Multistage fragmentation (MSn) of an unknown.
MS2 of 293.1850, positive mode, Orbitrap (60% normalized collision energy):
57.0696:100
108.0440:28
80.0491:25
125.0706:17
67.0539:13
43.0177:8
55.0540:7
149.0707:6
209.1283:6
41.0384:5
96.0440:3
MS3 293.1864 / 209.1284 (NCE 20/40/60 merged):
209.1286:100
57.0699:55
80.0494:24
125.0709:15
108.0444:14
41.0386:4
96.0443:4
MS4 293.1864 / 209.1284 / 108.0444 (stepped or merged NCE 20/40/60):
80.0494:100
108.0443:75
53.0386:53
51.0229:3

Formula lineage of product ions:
C16H25N2O3+, minus C5H8O gives C11H17N2O2+, minus C5H11NO gives C6H6NO+
How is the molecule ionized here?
[M+H]+
Q: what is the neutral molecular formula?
C16H24N2O3
Connectivity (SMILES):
CC(C)(C)C(=O)NCc1ccnc(OC2CCOCC2)c1
